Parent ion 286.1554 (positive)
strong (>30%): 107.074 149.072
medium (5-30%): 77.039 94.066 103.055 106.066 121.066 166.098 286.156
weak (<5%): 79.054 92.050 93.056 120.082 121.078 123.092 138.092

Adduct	[M+H]+
Formula	C16H19N3O2
Fragments	166.098 C8H12N3O+; 149.072 C8H9N2O+; 107.074 C7H9N+; 106.066 C7H8N+; 103.055 C8H7+
Diagnostic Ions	77.039 = phenyl
Smiles	Cc1ccc(CNC(=O)NC(CO)c2ccccc2)cn1
Name	1-[(1S)-2-hydroxy-1-phenylethyl]-3-[(6-methylpyridin-3-yl)methyl]urea
Instrument	Bruker timsTOF Pro 2
Collision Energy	stepped 20/40/60 eV
Ccs	169.9
